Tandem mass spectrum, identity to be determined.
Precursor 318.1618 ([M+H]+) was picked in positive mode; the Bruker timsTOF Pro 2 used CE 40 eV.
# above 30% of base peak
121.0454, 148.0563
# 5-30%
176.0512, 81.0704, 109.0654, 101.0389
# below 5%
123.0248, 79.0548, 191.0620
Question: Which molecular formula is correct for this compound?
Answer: C17H20FN3O2
Question: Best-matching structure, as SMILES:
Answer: NC(=O)C1CCCCC1NCc1coc(-c2cccc(F)c2)n1
